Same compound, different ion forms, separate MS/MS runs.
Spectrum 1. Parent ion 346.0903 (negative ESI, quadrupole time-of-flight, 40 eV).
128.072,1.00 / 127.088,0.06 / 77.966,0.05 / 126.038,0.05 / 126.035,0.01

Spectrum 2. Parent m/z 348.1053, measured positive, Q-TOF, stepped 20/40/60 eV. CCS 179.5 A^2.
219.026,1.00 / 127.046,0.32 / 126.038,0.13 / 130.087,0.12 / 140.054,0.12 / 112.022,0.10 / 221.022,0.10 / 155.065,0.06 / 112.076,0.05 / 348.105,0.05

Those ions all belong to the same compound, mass 347.0976 from 346.0903 as [M-H]-; 347.0980 from 348.1053 as [M+H]+.
{"formula": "C13H21N3O4S2", "fragments": "from the [M-H]- precursor, 128.072 C6H10NO2-, 126.038 C6H8NS-, 77.966 NO2S-", "smiles": "CCc1cnc(CCNS(=O)(=O)N2CCC(C(=O)O)CC2)s1"}
